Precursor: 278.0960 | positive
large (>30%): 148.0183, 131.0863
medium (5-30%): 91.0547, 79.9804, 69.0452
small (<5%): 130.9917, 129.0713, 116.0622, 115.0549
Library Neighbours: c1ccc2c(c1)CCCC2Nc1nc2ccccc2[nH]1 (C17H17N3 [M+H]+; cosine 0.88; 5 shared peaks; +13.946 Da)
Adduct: [M+H]+
Formula: C13H15N3O2S
Fragments: 131.0863 C10H11+, 116.0622 C9H8+, 115.0549 C9H7+, 91.0547 C7H7+, 79.9804 H2NO2S+, 69.0452 C3H5N2+
Smiles: Cc1ccc2c(c1)CCC2NS(=O)(=O)c1cn[nH]c1
Instrument: Bruker timsTOF Pro 2
Collision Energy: stepped 20/40/60 eV
Ccs: 165.4
